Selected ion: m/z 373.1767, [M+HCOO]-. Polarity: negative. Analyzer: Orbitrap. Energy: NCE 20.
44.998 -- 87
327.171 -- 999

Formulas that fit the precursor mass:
C19H24N2O3 (-0.6 ppm), C16H28ClF3O (+1.3 ppm), C15H28F3O2P (+1.8 ppm), C14H25ClN6O (+2.0 ppm), C14H27F3N2OS (-3.4 ppm); 18 CHNOPSFCl formulas within 5 ppm
So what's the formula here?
C19H24N2O3
Product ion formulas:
327.171 C19H23N2O3-
Structure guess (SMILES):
c1ccn(C(CC(C)C)C(=O)Nc2ccc3c(c2)OCCCO3)c1
